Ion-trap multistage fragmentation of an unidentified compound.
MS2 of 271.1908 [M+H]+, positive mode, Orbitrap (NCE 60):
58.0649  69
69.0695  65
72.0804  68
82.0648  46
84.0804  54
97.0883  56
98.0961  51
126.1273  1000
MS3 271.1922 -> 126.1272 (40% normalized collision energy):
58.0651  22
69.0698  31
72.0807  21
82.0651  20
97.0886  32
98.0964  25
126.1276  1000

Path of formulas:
C16H23N4+ -(C8H7N3)-> C8H16N+
{"formula": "C16H22N4", "smiles": "CCN1CCC(CNc2ncnc3ccccc23)CC1"}
